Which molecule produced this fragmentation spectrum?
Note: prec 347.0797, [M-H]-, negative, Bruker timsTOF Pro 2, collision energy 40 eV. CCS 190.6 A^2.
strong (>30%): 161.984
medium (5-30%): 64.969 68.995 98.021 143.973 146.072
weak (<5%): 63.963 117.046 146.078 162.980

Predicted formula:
C13H15F3N4O2S
Anyone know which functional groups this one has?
sulfonamide, benzene ring, imidazole, trifluoromethyl
Can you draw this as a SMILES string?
O=S(=O)(NCc1nc2ccccc2n1C1CC1)NCC(F)(F)F
